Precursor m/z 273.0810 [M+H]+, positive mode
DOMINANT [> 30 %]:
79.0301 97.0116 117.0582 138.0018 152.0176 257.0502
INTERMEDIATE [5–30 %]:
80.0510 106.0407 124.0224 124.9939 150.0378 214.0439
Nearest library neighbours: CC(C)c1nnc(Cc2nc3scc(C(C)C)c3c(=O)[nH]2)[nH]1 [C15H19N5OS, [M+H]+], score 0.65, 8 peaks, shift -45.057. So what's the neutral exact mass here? 272.0732. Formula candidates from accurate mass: C13H12N4OS (+2.0 ppm), C8H7F3N8 (-3.1 ppm), C12H17ClN2OS (-4.7 ppm), C7H12ClF3N6 (-9.9 ppm); 32 CHNOPSFCl formulas within 10 ppm. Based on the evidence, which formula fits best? C13H12N4OS. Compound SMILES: CC(C)c1csc2nc(-c3ccncn3)[nH]c(=O)c12. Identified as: 5-(propan-2-yl)-2-(pyrimidin-4-yl)-3H,4H-thieno[2,3-d]pyrimidin-4-one. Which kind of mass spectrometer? Bruker timsTOF Pro 2. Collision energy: 60 eV. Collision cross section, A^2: 160.5.
